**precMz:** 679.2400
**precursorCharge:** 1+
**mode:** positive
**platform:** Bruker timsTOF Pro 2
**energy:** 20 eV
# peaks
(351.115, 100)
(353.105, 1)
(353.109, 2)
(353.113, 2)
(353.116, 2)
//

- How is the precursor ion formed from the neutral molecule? [2M+Na]+
- Which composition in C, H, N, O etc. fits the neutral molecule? C15H21FN2O3S
